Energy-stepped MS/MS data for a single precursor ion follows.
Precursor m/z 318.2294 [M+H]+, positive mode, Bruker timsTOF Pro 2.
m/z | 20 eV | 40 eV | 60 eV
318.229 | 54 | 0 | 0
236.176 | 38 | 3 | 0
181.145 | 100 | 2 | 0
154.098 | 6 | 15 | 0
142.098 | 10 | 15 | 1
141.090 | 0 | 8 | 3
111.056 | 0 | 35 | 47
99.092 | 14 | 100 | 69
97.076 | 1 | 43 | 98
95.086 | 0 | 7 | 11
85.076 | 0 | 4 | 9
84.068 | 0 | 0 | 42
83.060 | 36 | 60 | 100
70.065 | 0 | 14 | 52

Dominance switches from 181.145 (C9H17N4+) to 83.060 (C4H7N2+) across the collision energy range.
Note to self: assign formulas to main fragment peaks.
236.176 C13H22N3O+, 181.145 C9H17N4+, 154.098 C7H12N3O+, 142.098 C6H12N3O+, 111.056 C5H7N2O+, 99.092 C5H11N2+, 97.076 C5H9N2+, 95.086 C7H11+
Which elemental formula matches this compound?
C17H27N5O
Top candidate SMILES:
CN1CCN(C(=O)NCCC2=CCCC2)CC1c1nccn1C
